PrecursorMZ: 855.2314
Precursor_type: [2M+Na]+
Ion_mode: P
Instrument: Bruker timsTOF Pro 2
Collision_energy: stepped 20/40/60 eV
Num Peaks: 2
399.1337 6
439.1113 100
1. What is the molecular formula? C19H15F3N6O2
